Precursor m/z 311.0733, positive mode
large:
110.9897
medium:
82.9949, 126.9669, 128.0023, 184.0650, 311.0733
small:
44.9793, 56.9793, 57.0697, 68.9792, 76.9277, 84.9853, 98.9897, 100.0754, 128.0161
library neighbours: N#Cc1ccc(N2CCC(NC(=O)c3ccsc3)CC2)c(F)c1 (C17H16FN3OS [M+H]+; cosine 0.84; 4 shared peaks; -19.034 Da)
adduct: [M+H]+
candidate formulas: C13H21Cl2O2P (+1.3 ppm), C13H14F4O2S (+3.1 ppm), C11H14N6OS2 (-3.3 ppm); 37 CHNOPSFCl formulas within 5 ppm
formula: C11H14N6OS2
smiles: CCCCn1nnc(NC(=S)NC(=O)c2cccs2)n1
instrument: Orbitrap ID-X, MSn scans merged into one pseudo-MS2
collision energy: stepped or merged NCE 15/20/40/60
